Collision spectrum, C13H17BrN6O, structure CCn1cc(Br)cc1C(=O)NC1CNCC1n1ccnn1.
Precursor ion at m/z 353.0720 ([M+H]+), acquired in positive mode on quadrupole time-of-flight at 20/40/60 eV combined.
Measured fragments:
MAJOR [>30%]: 199.971 [C7H7BrNO+] / 353.073 [C13H18BrN6O+]
MODERATE [5-30%]: 68.050 [C4H6N+] / 93.058 [C6H7N+] / 137.083 [C6H9N4+] / 171.940 [C5H3BrNO+]
Collision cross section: 174.8
